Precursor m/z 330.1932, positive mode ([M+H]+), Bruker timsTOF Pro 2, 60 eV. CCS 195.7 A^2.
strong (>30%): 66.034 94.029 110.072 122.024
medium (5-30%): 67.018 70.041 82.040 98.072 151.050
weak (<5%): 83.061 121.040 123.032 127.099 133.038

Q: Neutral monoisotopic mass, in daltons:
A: 329.1852
Q: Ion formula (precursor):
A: C17H24N5O2+
Q: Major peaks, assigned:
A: 122.024 C6H4NO2+, 110.072 C5H8N3+, 94.029 C5H4NO+
Q: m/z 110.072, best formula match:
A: C5H8N3+
Q: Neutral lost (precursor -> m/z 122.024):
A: C11H20N4
Q: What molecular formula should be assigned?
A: C17H23N5O2
Q: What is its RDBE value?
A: 9
Q: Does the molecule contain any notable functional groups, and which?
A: amide, pyridine
Q: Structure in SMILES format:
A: CCn1cnnc1CNC(=O)c1ccnc(OC2CCCCC2)c1
Q: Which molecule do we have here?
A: 2-(cyclohexyloxy)-N-[(4-ethyl-4H-1,2,4-triazol-3-yl)methyl]pyridine-4-carboxamide
